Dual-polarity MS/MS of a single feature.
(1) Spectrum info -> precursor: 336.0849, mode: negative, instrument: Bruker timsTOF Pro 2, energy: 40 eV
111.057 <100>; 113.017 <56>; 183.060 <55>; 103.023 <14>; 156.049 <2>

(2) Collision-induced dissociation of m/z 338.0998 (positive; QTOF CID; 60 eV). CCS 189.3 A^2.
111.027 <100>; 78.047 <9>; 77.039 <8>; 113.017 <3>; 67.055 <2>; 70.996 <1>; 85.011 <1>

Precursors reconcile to 337.0922 from 336.0849 as [M-H]-; 337.0925 from 338.0998 as [M+H]+.
1. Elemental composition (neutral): C15H19N3O2S2
2. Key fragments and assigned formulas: from the [M+H]+ precursor, 111.027 C6H7S+
3. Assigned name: 2-methyl-N-[4-({[(4-methylthiophen-2-yl)methyl]carbamoyl}methyl)-1,3-thiazol-2-yl]propanamide
4. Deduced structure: Cc1csc(CNC(=O)Cc2csc(NC(=O)C(C)C)n2)c1
